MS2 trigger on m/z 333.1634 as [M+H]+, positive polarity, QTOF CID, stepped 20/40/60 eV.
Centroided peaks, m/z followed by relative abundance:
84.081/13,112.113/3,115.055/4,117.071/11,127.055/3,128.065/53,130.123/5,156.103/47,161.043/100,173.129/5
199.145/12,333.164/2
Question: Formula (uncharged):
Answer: C18H24N2O2S
Question: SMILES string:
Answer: C1CN(C(=O)NC(C)c2csc3ccccc23)CCC1OCC
Question: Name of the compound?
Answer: N-[1-(1-benzothiophen-3-yl)ethyl]-4-ethoxypiperidine-1-carboxamide
